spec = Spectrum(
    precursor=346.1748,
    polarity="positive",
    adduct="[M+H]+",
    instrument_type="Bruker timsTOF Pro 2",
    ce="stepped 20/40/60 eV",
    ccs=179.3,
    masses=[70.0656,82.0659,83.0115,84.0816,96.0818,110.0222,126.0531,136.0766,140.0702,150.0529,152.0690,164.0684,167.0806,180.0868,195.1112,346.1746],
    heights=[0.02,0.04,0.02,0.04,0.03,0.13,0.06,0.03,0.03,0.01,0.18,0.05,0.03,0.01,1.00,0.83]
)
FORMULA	C16H22F3N3O2
SMILES	COc1cccc(NC(=O)CN2CCCN(CC(F)(F)F)CC2)c1
